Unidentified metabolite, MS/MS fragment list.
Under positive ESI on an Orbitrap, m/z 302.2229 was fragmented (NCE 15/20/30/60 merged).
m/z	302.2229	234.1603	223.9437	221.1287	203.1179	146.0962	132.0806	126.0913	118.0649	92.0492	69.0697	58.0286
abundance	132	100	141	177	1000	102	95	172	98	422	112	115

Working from [M+H]+: M = 302.2229 - 1.0073 = 301.2156 Da.
The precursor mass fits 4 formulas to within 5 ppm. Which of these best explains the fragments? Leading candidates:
C18H27N3O +0.7 ppm, 87%
C8H25F2N9O +2.0 ppm, 0%
C15H28FN3O2 -3.1 ppm, 16%
C16H32NO2P -4.8 ppm, 16%
Result: C18H27N3O explains the most MS/MS signal at +0.7 ppm, RDBE 7.
Fragment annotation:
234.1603 C13H20N3O+, loss of C5H8
203.1179 C12H15N2O+, loss of C6H13N
146.0962 C10H12N+, loss of C8H16N2O
126.0913 C7H12NO+, loss of C11H16N2
92.0492 C6H6N+, loss of C12H22N2O
69.0697 C5H9+, loss of C13H19N3O
58.0286 C2H4NO+, loss of C16H24N2
Hence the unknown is C1CC(Cc2cccnc2)CCN1C(=O)N(C)C1CCCC1, corresponding to C18H27N3O.
